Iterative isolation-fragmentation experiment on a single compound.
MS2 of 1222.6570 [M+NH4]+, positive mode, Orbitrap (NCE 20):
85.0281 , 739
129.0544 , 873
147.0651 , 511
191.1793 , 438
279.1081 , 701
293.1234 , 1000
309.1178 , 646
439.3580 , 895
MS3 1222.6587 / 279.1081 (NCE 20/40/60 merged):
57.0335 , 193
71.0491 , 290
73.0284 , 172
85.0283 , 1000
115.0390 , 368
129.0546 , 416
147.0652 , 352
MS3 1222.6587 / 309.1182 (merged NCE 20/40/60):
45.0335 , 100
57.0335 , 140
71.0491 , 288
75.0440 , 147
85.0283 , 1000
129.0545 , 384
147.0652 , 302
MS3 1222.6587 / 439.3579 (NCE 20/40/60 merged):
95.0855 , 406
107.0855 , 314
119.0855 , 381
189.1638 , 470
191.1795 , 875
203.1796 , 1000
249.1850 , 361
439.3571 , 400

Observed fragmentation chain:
C59H100NO25+, minus C48H81NO17 gives C11H19O8+
C59H100NO25+, minus C47H79NO16 gives C12H21O9+
{"formula": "C59H96O25", "smiles": "C1(O)C(OC(=O)C23CCC(C)(C)CC2C2=CCC4C5(C)CCC(OC6OCC(O)C(O)C6OC6OC(CO)C(O)C(O)C6OC6OC(C)C(O)C(O)C6O)C(C)(C)C5CCC4(C)C2(C)CC3)OC(CO)C(OC2OC(C)C(O)C(O)C2O)C1O"}
